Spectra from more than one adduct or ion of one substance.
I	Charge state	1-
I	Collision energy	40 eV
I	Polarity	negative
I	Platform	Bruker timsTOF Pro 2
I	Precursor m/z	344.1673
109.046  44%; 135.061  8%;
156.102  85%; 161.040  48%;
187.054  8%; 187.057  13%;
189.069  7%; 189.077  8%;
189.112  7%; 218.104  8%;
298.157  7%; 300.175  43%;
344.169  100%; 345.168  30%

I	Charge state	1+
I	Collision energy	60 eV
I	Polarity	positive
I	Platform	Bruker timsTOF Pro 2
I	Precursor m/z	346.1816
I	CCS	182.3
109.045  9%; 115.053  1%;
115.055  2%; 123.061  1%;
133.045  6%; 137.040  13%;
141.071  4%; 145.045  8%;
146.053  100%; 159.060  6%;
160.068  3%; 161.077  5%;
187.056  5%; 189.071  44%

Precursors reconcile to 345.1746 from 344.1673 as [M-H]-, 345.1743 from 346.1816 as [M+H]+.
{"formula": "C20H24FNO3", "fragments": "from the [M+H]+ precursor, 189.071 C12H10FO+, 159.060 C11H8F+, 146.053 C10H7F+, 145.045 C10H6F+, 109.045 C7H6F+", "smiles": "C1(CCC(=O)O)CCCN(Cc2ccc(-c3ccc(F)cc3C)o2)C1"}
